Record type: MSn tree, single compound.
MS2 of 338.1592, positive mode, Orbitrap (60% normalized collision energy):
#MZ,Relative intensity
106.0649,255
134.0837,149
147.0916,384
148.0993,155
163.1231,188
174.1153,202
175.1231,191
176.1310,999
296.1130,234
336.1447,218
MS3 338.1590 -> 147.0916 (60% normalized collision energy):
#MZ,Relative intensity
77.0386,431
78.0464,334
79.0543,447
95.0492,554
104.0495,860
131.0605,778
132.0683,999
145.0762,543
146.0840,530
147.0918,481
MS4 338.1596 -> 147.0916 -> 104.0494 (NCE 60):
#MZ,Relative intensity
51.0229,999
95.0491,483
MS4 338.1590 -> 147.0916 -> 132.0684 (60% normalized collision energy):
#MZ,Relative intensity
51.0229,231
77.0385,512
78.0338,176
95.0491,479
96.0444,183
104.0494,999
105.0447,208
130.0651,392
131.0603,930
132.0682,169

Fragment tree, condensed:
C16H19F3N5+ -(C7H8F3N3)-> C9H11N2+ -(C2H5N)-> C7H6N+
C16H19F3N5+ -(C7H8F3N3)-> C9H11N2+ -(CH3)-> C8H8N2+
{"adduct": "[M+H]+", "formula": "C16H18F3N5", "smiles": "c1cc(C(F)(F)F)nc(NCc2cc(C)nc(N3CCCC3)c2)n1"}
